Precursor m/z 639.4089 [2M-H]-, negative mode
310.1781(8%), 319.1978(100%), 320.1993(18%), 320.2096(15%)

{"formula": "C14H24N8O", "precursor_ion": "C28H47N16O2-", "fragments": "319.1978 C14H23N8O-", "instrument": "Bruker timsTOF Pro 2", "collision_energy": "20/40/60 eV combined", "ccs": "258.0"}
